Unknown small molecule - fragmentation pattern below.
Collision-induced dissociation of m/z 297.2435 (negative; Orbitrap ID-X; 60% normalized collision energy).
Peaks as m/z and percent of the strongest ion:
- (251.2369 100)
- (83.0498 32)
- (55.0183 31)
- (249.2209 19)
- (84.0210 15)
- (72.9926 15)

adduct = [M-H]-
formula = C18H34O3
name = 2-hydroxyoleic acid
smiles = OC(=O)C(O)CCCCCCC=CCCCCCCCC
